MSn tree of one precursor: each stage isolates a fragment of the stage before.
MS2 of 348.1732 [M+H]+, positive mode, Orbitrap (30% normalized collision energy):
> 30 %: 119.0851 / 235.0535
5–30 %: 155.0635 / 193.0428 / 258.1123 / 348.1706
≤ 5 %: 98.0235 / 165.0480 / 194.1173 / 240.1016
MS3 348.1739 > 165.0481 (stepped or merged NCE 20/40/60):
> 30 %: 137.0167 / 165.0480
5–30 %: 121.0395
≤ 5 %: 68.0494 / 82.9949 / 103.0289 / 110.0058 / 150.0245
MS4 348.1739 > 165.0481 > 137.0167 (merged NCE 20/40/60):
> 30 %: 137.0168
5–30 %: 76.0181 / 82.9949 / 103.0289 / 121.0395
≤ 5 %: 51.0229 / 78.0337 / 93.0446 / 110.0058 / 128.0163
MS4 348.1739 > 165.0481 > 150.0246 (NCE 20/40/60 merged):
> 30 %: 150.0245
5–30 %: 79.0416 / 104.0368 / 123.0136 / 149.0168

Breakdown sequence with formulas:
C18H26N3O2S+ -(C10H17NO2)-> C8H9N2S+ -(C2H4)-> C6H5N2S+
C18H26N3O2S+ -(C10H17NO2)-> C8H9N2S+ -(CH3)-> C7H6N2S+
1. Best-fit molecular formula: C18H25N3O2S
2. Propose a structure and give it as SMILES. CCN1C(=O)C(CC(=O)NC2CCCCCC2)Sc2ncccc21
3. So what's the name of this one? N-CYCLOHEPTYL-2-{1-ETHYL-2-OXO-1H,2H,3H-PYRIDO[2,3-B][1,4]THIAZIN-3-YL}ACETAMIDE
